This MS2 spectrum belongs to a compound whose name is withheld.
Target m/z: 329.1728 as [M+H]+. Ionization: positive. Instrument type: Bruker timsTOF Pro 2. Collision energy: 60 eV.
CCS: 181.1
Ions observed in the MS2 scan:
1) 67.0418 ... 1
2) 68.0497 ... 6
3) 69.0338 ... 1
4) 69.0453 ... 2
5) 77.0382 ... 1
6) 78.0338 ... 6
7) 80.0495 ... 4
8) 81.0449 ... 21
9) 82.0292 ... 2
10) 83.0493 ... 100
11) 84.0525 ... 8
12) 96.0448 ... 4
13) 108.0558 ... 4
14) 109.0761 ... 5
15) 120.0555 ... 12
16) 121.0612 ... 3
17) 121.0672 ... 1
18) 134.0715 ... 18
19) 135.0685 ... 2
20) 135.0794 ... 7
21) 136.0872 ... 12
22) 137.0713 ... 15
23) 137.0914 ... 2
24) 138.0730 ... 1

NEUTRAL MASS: 328.1648
PRECURSOR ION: C16H21N6O2+
FRAGMENTS: 137.0713 C7H9N2O+; 109.0761 C6H9N2+; 83.0493 C5H7O+; 81.0449 C4H5N2+; 80.0495 C5H6N+; 78.0338 C5H4N+
FORMULA: C16H20N6O2
RDBE: 10
SMILES: n1(CC2CCOC2c2nnc(-c3cn(C)nc3CC)o2)cccn1
